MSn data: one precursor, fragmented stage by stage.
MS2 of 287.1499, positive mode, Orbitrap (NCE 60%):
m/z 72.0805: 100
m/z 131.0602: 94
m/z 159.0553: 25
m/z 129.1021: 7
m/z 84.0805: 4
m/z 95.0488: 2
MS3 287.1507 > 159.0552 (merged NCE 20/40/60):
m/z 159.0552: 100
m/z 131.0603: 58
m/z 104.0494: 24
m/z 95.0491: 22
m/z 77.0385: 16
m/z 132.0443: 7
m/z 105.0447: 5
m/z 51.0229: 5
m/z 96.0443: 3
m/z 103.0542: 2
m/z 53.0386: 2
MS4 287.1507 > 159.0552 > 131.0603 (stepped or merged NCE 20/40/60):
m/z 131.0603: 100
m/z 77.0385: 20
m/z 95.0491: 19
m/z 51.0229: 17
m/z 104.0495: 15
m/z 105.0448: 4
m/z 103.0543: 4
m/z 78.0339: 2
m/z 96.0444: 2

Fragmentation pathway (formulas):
C15H19N4O2+ -(C6H12N2O)-> C9H7N2O+ -(CO)-> C8H7N2+
- What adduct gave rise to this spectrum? [M+H]+
- Formula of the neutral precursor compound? C15H18N4O2
- Proposed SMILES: O=C(Cc1ccc2[nH]ncc2c1)NCC(=O)N1CCCC1
